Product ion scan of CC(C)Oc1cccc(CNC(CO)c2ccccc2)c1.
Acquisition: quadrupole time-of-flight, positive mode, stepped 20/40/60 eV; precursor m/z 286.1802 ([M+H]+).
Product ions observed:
77.039|36 "C6H5+"; 79.055|10 "C6H7+"; 91.055|4 "C7H7+"; 103.055|40 "C8H7+"
107.050|77 "C7H7O+"; 121.065|21 "C8H9O+"; 149.097|100 "C10H13O+"; 166.123|4 "C10H16NO+"
286.181|8 "C18H24NO2+"
